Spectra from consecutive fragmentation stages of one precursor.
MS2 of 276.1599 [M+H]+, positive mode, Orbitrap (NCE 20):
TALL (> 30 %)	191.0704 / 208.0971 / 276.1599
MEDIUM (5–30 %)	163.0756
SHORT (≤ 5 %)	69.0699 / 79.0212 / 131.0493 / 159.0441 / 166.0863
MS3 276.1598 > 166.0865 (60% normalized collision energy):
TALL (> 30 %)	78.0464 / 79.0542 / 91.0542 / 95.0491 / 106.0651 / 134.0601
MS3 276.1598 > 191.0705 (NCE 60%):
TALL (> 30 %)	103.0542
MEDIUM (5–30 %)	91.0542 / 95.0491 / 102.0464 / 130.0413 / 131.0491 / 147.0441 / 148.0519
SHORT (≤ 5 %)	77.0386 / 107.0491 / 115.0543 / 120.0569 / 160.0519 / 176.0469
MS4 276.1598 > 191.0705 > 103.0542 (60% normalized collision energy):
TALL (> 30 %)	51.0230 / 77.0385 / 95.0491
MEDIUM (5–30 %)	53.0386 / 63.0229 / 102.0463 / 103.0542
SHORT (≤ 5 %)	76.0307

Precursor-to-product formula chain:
C16H22NO3+ -(C7H10O)-> C9H12NO2+
C16H22NO3+ -(C5H11N)-> C11H11O3+ -(C3H4O3)-> C8H7+
formula	C16H21NO3
smiles	COc1ccc(C2CNC(=O)C2)cc1OC1CCCC1
name	Rolipram
